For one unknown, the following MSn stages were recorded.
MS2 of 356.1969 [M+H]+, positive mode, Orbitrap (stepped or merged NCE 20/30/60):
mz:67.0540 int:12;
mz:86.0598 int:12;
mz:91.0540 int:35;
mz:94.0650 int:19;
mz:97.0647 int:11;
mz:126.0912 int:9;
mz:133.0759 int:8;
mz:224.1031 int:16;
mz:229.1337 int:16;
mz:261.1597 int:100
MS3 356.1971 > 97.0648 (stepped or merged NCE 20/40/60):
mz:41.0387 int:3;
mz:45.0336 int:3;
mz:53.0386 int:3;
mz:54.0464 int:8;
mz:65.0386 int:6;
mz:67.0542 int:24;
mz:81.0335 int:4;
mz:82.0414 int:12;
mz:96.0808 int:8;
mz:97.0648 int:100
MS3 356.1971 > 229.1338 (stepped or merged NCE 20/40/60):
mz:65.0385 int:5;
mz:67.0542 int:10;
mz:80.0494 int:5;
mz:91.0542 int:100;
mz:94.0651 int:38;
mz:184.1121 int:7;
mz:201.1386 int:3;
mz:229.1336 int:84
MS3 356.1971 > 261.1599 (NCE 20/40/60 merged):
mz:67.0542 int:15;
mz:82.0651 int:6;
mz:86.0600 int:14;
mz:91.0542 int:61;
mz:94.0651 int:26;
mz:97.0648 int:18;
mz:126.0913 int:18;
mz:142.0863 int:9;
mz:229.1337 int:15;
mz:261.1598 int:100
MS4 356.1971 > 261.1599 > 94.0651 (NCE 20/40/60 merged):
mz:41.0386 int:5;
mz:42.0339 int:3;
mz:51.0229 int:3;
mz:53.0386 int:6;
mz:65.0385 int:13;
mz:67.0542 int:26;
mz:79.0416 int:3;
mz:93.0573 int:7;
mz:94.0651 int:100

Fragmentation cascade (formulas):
C20H26N3O3+ -(C14H17N3O2)-> C6H9O+
C20H26N3O3+ -(C6H9NO2)-> C14H17N2O+
C20H26N3O3+ -(C5H5NO)-> C15H21N2O2+ -(C9H13NO2)-> C6H8N+
Formula	C20H25N3O3
Smiles	COC1CC(COc2cccnc2)N(CC(=O)NCc2ccccc2)C1
